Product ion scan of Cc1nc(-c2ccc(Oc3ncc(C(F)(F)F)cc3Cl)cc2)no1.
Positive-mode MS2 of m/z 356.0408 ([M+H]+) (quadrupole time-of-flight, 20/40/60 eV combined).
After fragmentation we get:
mz[90.0339]=0.25
mz[117.0450]=0.19 "C7H5N2+"
mz[179.9829]=0.04 "C6H2ClF3N+"
mz[197.9933]=0.05 "C6H4ClF3NO+"
mz[209.0447]=0.03 "C11H6F3N+"
mz[246.0228]=0.02
mz[271.0229]=0.02
mz[272.0087]=0.08 "C12H6ClF3NO+"
mz[274.0125]=0.05
mz[294.0247]=0.03
mz[299.0185]=0.03
mz[314.0303]=0.43 "C13H8ClF3N3O+"
mz[315.0264]=0.12
mz[356.0410]=1.00 "C15H10ClF3N3O2+"
